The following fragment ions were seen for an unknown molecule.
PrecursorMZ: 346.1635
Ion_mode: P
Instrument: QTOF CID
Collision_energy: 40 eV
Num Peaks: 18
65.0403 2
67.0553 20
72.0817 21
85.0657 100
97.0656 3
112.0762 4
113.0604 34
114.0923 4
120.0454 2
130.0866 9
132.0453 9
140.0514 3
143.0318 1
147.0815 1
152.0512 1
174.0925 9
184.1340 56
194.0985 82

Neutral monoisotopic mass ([M+H]+): 346.1635 - 1.0073 = 345.1562 Da
Taking C17H22F3NO3 from the 51 candidates at 10 ppm (+3.0 ppm error, RDBE 6).
Interpretation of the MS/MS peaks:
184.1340 C10H18NO2+, loss of C7H5F3O
130.0866 C6H12NO2+, loss of C11H11F3O
114.0923 C6H12NO+, loss of C11H11F3O2
113.0604 C6H9O2+, loss of C11H14F3NO
85.0657 C5H9O+, loss of C12H14F3NO2
72.0817 C4H10N+, loss of C13H13F3O3
67.0553 C5H7+, loss of C12H16F3NO3
Give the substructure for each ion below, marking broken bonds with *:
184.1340 *C(CC)CNC(=O)C1CCOCC1
130.0866 *NC(=O)C1CCOCC1
113.0604 *C(=O)C1CCOCC1
85.0657 *C1CCOCC1
The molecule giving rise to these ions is CCC(CNC(=O)C1CCOCC1)Oc1ccccc1C(F)(F)F (C17H22F3NO3).
